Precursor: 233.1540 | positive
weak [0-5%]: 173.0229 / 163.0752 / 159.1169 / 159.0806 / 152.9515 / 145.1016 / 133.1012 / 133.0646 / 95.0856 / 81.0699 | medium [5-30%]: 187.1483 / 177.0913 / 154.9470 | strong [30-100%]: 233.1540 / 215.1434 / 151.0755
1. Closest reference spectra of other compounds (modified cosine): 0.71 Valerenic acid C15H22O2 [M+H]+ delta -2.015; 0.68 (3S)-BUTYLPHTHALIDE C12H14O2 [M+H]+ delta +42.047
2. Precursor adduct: [M+H]+
3. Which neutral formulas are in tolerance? C8H20N6S (-1.3 ppm), C15H20O2 (+1.7 ppm), C12H21FO3 (-3.2 ppm)
4. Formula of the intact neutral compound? C15H20O2
5. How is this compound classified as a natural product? Terpenoids / Sesquiterpenoids / Eudesmane sesquiterpenoids
6. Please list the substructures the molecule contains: lactone
7. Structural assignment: C=C1CCCC2(C)CC3OC(=O)C(C)=C3CC12
8. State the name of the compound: Atractylenolide II
9. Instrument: Orbitrap ID-X
10. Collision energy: 20% (normalized)
